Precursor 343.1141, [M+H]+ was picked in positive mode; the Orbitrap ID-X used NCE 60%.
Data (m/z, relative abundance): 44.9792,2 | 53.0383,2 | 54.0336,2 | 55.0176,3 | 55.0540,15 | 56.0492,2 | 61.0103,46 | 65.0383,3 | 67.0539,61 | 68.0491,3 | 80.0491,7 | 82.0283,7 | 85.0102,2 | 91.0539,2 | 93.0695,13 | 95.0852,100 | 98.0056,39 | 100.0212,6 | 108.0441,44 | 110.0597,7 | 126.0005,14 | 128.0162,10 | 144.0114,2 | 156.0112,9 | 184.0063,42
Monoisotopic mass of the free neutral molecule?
342.1072
Loss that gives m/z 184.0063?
C8H17NS
Which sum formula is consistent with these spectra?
C15H22N2O3S2
Best-matching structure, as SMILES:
CSCC1CCC(NC(=O)c2ncccc2S(C)(=O)=O)CC1
